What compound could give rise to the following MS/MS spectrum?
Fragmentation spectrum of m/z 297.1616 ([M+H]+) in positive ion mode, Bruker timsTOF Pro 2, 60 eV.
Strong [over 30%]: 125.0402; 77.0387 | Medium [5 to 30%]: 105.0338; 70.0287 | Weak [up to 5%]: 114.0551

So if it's [M+H]+, the molecule itself is 297.1616 - 1.0073 = 296.1543 Da.
Formula: C15H21FN2O3, +2.4 ppm, RDBE 6 (one of 25 candidates at 10 ppm).
Given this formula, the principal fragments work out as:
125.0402 C7H6FO+, loss of C8H16N2O2
114.0551 C5H8NO2+, loss of C10H14FNO
105.0338 C7H5O+, loss of C8H17FN2O2
77.0387 C6H5+, loss of C9H17FN2O3; phenyl
70.0287 C3H4NO+, loss of C12H18FNO2
Substructures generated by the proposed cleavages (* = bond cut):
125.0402 *Cc1ccc(O*)c(F)c1
114.0551 *C(=O)N1CCOCC1
What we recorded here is N-{[3-fluoro-4-(propan-2-yloxy)phenyl]methyl}morpholine-4-carboxamide, with formula C15H21FN2O3 and SMILES C(C)(C)Oc1ccc(CNC(=O)N2CCOCC2)cc1F.
